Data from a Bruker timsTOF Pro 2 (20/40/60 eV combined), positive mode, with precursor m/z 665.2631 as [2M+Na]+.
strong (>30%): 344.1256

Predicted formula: C20H19NO3. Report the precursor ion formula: C40H38N2NaO6+. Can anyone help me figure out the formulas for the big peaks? 344.1256 C20H19NNaO3+.
